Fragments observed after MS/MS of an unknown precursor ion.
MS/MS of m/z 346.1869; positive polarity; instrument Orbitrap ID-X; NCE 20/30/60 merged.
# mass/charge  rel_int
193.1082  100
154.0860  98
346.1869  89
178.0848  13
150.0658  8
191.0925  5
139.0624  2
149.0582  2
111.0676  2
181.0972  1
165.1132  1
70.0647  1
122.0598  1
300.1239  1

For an [M+H]+ ion, the uncharged species has mass 346.1869 - 1.0073 = 345.1796 Da.
Only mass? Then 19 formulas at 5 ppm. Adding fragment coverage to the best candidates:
C17H23N5O3 -1.4 ppm, 100%
C11H24N9O2P +1.6 ppm, 100%
C14H24FN5O4 -4.7 ppm, 98%
Tied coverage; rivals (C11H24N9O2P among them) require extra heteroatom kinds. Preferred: C17H23N5O3, -1.4 ppm, RDBE 9.
Given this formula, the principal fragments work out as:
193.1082 C9H13N4O+, loss of C8H11NO2
191.0925 C9H11N4O+, loss of C8H13NO2
178.0848 C8H10N4O+, loss of C9H14NO2
154.0860 C8H12NO2+, loss of C9H12N4O
150.0658 C7H8N3O+, loss of C10H16N2O2
Assign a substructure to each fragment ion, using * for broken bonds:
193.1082 *C(=O)Nc1c(C)nc(N(C)C)nc1C
191.0925 *C(=O)Nc1c(C)nc(N(C)C)nc1C
154.0860 *Nc1cc(OC)cc(OC)c1
150.0658 *C(=O)Nc1c(C)nc(*)nc1C
Confirmed: COc1cc(NC(=O)Nc2c(C)nc(N(C)C)nc2C)cc(OC)c1 (C17H23N5O3).
